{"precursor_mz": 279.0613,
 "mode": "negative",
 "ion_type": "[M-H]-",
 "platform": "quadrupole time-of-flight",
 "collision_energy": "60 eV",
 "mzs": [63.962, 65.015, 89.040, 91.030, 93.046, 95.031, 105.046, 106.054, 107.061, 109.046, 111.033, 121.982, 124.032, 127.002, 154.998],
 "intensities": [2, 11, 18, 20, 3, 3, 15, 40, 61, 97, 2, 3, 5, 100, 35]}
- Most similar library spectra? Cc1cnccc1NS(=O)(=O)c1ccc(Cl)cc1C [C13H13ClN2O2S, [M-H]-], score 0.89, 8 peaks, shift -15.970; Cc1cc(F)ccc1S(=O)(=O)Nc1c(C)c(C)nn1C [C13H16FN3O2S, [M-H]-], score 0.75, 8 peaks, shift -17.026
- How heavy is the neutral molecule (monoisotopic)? 280.0682
- Which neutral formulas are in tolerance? C8H16F3O5P (-0.6 ppm), C13H13FN2O2S (+1.4 ppm), C8H14ClFN6S (+4.5 ppm), C5H12ClF3N6O2 (+8.4 ppm); 43 CHNOPSFCl formulas within 10 ppm
- Neutral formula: C13H13FN2O2S
- Write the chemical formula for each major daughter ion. 127.002 C6H4FS-; 109.046 C7H6F-; 107.061 C6H7N2-
- Suggested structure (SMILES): Cc1cnccc1NS(=O)(=O)c1ccc(F)cc1C
